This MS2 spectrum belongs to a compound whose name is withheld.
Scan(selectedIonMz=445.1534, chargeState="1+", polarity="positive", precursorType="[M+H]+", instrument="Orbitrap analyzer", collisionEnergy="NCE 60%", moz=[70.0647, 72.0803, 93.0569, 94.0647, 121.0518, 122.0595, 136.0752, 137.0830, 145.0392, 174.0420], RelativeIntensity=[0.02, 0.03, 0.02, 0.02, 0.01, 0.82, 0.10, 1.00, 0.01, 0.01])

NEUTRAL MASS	444.1467
PRECURSOR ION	C21H25N4O5S+
FRAGMENTS	136.0752 C8H10NO+, 122.0595 C7H8NO+
FORMULA	C21H24N4O5S
RDBE	12
GROUPS	amide; methoxy; aniline nitrogen; sulfonamide; benzene ring; pyrrolidine; furan
SMILES	COc1ccc(NS(=O)(=O)c2cc(-c3[nH]ncc3C(=O)N3CCCC3)oc2C)c(C)c1
NAME	N-(4-METHOXY-2-METHYLPHENYL)-2-METHYL-5-[4-(PYRROLIDINE-1-CARBONYL)-1H-PYRAZOL-5-YL]FURAN-3-SULFONAMIDE
